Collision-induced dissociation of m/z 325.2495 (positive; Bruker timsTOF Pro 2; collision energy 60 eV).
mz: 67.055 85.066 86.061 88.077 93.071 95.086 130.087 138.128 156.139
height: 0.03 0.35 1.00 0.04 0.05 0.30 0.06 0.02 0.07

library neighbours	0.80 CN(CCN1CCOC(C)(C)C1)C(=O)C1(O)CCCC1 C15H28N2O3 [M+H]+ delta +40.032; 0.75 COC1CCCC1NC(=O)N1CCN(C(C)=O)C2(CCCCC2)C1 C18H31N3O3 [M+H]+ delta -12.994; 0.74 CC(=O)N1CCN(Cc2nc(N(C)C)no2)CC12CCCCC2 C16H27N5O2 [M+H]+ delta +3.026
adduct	[M+H]+
candidate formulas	C11H32N8OS (+0.8 ppm), C18H32N2O3 (+2.9 ppm), C11H29FN8O2 (+7.6 ppm), C18H35ClF2 (+8.3 ppm), C23H32O (-9.5 ppm); 12 CHNOPSFCl formulas within 10 ppm
formula	C18H32N2O3
smiles	CC(=O)N1CCN(CCOC2CCCCO2)CC12CCCCC2
